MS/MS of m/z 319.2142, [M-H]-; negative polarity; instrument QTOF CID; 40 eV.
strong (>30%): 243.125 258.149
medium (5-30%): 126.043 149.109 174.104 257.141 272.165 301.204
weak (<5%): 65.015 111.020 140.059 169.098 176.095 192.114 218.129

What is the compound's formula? C17H28N4O2. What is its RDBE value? 6. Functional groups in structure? amide, pyrazole. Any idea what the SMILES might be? CCC(NC(=O)c1cc(C2CCCCC2)n[nH]1)(C(N)=O)C(C)C.
